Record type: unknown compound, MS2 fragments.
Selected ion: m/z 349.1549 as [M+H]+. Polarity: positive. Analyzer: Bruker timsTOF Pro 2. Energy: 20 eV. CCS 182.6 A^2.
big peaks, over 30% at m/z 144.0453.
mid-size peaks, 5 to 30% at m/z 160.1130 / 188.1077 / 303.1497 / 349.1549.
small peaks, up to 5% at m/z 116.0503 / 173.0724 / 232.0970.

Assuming [M+H]+, subtracting the adduct gives 349.1549 - 1.0073 = 348.1476 Da for the neutral.
10 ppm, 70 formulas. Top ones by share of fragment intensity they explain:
C21H20N2O3 +0.7 ppm, 100%
C18H21FN2O4 -2.6 ppm, 100%
C15H21N6O2P +3.6 ppm, 100%
C14H17FN8O2 +5.1 ppm, 100%
Coverage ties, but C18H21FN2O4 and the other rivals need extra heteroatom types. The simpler C21H20N2O3 is right (+0.7 ppm; RDBE 13).
Can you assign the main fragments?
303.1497 C20H19N2O+, loss of formic acid (or H2O + CO) (CH2O2)
188.1077 C12H14NO+, loss of C9H7NO2
160.1130 C11H14N+, loss of C10H7NO3
144.0453 C9H6NO+, loss of C12H15NO2
Substructure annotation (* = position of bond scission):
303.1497 *C1(c2ccccc2)CCN(C(=O)c2cccc3cc[nH]c23)CC1
160.1130 *N1CCC(*)(c2ccccc2)CC1
144.0453 *C(=O)c1cccc2cc[nH]c12
Pretty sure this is 1-(1H-indole-7-carbonyl)-4-phenylpiperidine-4-carboxylic acid, C21H20N2O3, SMILES O=C(c1cccc2cc[nH]c12)N1CCC(C(=O)O)(c2ccccc2)CC1.
